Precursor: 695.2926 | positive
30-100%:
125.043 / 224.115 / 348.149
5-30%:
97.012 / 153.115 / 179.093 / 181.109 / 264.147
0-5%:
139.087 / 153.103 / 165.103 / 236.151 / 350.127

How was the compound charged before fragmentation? [2M+H]+
Computed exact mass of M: 347.1416
What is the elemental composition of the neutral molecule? C16H21N5O2S
Write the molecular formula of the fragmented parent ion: C32H43N10O4S2+
Which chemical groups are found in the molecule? lactam, urea, piperazine, thiophene, pyrazole
Q: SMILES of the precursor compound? CCC(NC(=O)N1CCN(c2cnn(C)c2)C(=O)C1)c1cccs1
Which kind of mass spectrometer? Bruker timsTOF Pro 2
Collision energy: 20/40/60 eV combined
Collision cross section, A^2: 249.9
